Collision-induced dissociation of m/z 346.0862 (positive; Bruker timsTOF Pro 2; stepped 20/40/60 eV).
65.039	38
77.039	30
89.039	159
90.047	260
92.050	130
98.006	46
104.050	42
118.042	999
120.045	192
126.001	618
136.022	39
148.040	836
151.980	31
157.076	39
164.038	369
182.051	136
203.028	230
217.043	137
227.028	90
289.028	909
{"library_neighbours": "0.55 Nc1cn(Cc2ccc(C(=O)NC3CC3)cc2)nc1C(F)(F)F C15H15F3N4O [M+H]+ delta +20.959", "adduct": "[M+H]+", "formula": "C16H15N3O4S", "groups": "amide; nitro; benzene ring; thiophene", "smiles": "Cc1ccc([N+](=O)[O-])c(C(=O)Nc2sccc2C(=O)NC2CC2)c1"}
